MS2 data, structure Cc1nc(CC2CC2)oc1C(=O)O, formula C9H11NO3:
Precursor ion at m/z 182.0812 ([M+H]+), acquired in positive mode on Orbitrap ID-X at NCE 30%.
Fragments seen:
182.0814 100
167.0578 10
159.0071 2
154.0499 8
141.0421 47
140.0343 57
138.0914 4
136.0757 5
108.0807 7
96.0442 3
84.0443 32
68.0493 3
67.0541 3
55.0541 9
43.0178 15
42.0338 55
